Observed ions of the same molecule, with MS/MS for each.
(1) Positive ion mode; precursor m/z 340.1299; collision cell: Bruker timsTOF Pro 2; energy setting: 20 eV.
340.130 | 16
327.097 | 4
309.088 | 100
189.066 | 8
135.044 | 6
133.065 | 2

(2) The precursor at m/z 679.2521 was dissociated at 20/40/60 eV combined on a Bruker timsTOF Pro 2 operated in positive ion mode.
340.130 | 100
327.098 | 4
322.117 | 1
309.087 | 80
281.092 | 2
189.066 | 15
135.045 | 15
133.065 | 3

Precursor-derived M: 339.1226 from 340.1299 as [M+H]+, 339.1224 from 679.2521 as [2M+H]+.
formula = C18H17N3O4
fragments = from the [M+H]+ precursor, 309.088 C17H13N2O4+; 189.066 C10H9N2O2+; 135.044 C8H7O2+
smiles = CNC(=O)c1cccc(OCc2nnc(-c3ccc(OC)cc3)o2)c1
